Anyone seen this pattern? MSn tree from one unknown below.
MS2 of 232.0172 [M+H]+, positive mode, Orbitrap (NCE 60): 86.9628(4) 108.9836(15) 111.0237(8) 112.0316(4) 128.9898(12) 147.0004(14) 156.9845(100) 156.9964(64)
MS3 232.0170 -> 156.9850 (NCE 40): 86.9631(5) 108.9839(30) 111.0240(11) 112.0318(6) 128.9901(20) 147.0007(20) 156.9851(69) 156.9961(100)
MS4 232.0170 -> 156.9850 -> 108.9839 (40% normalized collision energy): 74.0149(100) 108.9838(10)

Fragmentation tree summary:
C9H8ClFNO3+ -(C2H5NO2)-> C7H3ClFO+ -(CHFO)-> C6H2Cl+
FORMULA	C9H7ClFNO3
SMILES	O=C(O)CNC(=O)c1c(F)cccc1Cl
